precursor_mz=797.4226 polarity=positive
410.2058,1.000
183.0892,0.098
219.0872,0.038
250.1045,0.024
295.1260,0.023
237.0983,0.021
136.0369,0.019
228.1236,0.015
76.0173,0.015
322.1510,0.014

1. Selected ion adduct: [2M+Na]+
2. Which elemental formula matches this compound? C21H29N3O4
3. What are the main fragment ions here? 410.2058 C21H29N3NaO4+, 183.0892 C10H12N2Na+
4. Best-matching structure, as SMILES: CON(CC1CCOCC1)C(=O)CCc1nc(-c2ccc(C(C)C)cc2)no1
5. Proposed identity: N-methoxy-N-[(oxan-4-yl)methyl]-3-{3-[4-(propan-2-yl)phenyl]-1,2,4-oxadiazol-5-yl}propanamide
6. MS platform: Bruker timsTOF Pro 2
7. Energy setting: 60 eV
8. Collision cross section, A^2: 276.1
